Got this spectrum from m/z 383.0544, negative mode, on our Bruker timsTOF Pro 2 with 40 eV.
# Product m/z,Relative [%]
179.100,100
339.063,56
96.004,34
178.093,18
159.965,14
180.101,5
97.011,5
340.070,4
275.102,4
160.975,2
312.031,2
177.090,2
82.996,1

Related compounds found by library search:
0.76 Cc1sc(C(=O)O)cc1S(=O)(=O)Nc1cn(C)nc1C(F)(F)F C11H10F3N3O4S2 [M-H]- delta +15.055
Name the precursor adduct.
[M-H]-
Monoisotopic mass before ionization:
384.0614
Formula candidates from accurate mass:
C16H17FN2O4S2 (+0.8 ppm), C10H23Cl2FN4O2S2 (-1.8 ppm), C18H12N2O8 (+6.0 ppm); 207 CHNOPSFCl formulas within 10 ppm
Best-fit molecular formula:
C16H17FN2O4S2
Determine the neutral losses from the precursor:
CO2 (carbon dioxide) to 339.063
Which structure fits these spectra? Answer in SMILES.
Cc1sc(C(=O)O)cc1S(=O)(=O)Nc1cc(F)cc(N2CCCC2)c1
What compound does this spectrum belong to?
4-{[3-fluoro-5-(pyrrolidin-1-yl)phenyl]sulfamoyl}-5-methylthiophene-2-carboxylic acid
